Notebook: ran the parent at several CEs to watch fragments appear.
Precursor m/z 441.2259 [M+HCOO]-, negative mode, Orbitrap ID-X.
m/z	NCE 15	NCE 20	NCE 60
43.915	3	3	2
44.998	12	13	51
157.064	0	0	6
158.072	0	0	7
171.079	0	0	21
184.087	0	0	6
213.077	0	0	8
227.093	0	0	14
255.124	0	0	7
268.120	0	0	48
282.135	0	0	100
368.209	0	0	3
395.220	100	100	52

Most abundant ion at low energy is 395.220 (C21H27N6O2-); at high energy it is 282.135 (C15H16N5O-).
MS2 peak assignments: 395.220 C21H27N6O2-; 282.135 C15H16N5O-; 268.120 C14H14N5O-; 227.093 C12H11N4O-; 171.079 C10H9N3-
Formula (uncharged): C21H28N6O2
Annotated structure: CNc1ncnc2cc(C(=O)N3CCN(CC(=O)N4CCCCC4)CC3)ccc12
